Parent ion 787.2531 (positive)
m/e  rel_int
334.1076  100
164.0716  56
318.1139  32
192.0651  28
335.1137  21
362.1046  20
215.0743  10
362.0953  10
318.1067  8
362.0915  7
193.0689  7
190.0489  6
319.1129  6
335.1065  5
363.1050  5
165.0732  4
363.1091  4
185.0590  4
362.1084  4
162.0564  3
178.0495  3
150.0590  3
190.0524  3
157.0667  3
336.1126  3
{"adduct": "[2M+H]+", "neutral_mass": "393.1212", "formula": "C22H19NO6", "smiles": "COC(=O)c1ccc2ccccc2c1OCC(=O)Nc1ccc2c(c1)OCCO2", "name": "methyl 1-{[(2,3-dihydro-1,4-benzodioxin-6-yl)carbamoyl]methoxy}naphthalene-2-carboxylate", "instrument": "Bruker timsTOF Pro 2", "collision_energy": "60 eV", "ccs": "278.2"}
